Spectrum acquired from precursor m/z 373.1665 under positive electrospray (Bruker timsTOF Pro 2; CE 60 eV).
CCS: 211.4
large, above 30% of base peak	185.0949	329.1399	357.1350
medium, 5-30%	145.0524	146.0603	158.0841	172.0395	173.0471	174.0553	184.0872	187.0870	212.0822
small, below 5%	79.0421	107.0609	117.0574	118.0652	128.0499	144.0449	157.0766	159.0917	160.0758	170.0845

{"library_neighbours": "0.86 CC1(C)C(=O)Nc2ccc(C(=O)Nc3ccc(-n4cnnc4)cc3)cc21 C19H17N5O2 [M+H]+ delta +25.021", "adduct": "[M+H]+", "neutral_mass": "372.1586", "formula": "C22H20N4O2", "fragments": "357.1350 C21H17N4O2+; 329.1399 C20H17N4O+; 212.0822 C12H10N3O+; 187.0870 C11H11N2O+; 174.0553 C10H8NO2+; 172.0395 C10H6NO2+; 158.0841 C10H10N2+; 146.0603 C9H8NO+", "smiles": "CC1(C)C(=O)Nc2ccc(C(=O)Nc3ccc(Nc4ccncc4)cc3)cc21", "name": "3,3-dimethyl-2-oxo-N-{4-[(pyridin-4-yl)amino]phenyl}-2,3-dihydro-1H-indole-5-carboxamide"}
